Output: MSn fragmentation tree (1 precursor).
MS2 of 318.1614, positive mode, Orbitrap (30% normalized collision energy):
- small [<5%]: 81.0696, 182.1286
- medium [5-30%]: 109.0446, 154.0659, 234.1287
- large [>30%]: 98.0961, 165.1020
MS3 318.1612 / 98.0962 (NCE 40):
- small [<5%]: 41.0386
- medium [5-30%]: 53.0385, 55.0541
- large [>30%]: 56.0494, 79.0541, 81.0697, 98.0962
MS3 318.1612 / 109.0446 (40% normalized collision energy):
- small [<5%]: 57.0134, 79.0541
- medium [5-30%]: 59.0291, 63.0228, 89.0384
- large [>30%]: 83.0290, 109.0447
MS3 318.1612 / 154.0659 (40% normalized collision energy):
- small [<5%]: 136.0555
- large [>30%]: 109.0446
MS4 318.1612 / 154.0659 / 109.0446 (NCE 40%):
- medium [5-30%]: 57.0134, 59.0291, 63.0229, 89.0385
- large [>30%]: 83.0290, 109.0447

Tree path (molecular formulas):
C17H21FN3O2+, minus C11H9FN2O2 gives C6H12N+
C17H21FN3O2+, minus C10H15N3O2 gives C7H6F+
C17H21FN3O2+, minus C9H12N2O gives C8H9FNO+, minus CH3NO gives C7H6F+
adduct	[M+H]+
formula	C17H20FN3O2
smiles	Cc1noc(C2(NC(=O)Cc3ccc(F)cc3)CCCCC2)n1
